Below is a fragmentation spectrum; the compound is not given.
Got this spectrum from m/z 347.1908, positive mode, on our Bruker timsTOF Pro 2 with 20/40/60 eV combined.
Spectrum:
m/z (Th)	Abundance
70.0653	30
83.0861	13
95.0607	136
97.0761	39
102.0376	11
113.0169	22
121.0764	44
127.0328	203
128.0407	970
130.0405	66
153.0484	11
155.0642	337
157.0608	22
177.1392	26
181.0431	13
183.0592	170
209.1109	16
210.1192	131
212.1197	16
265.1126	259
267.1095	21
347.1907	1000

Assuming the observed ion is [M+H]+, M is 347.1908 - 1.0073 = 346.1835 Da.
Within 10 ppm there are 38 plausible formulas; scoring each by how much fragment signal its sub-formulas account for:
C15H27FN4O2S -1.0 ppm, 86%
C18H26N4OS +2.3 ppm, 98%
C16H31N2O2PS -2.5 ppm, 85%
Fragment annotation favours C18H26N4OS, with a +2.3 ppm error and RDBE of 8.
Fragment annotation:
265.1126 C12H17N4OS+, loss of C6H10
210.1192 C11H18N2S+, loss of C7H9N2O
155.0642 C7H11N2S+, loss of C11H16N2O
128.0407 C5H8N2S+, loss of C13H19N2O
127.0328 C5H7N2S+, loss of C13H20N2O
121.0764 C7H9N2+, loss of C11H18N2OS
97.0761 C5H9N2+, loss of C13H18N2OS
95.0607 C5H7N2+, loss of C13H20N2OS
Possible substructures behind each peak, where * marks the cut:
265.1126 *n1c(SC(C)c2nc(C3CC3)no2)nc(C)c1C
210.1192 *Sc1nc(C)c(C)n1C1CCCCC1
155.0642 *C(C)Sc1nc(C)c(C)n1*
128.0407 *Sc1nc(C)c(C)n1*
The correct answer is 5-{1-[(1-cyclohexyl-4,5-dimethyl-1H-imidazol-2-yl)sulfanyl]ethyl}-3-cyclopropyl-1,2,4-oxadiazole, C18H26N4OS, SMILES Cc1nc(SC(C)c2nc(C3CC3)no2)n(C2CCCCC2)c1C.
